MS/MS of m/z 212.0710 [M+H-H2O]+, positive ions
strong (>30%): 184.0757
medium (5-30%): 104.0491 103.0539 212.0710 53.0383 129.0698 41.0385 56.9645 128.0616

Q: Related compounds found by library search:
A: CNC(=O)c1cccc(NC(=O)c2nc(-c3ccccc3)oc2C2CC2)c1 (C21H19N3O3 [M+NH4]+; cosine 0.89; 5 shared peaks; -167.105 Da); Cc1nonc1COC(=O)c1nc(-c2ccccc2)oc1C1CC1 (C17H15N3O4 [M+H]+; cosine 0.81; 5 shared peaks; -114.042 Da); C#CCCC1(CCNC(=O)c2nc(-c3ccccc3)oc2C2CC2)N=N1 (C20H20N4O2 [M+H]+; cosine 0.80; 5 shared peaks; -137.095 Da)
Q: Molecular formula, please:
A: C13H11NO3
Q: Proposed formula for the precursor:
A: C13H10NO2+
Q: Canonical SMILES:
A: n1c(-c2ccccc2)oc(C2CC2)c1C(=O)O
Q: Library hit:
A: 5-CYCLOPROPYL-2-PHENYL-1,3-OXAZOLE-4-CARBOXYLIC ACID
Q: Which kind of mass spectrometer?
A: Orbitrap ID-X
Q: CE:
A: NCE 20/30/60 merged
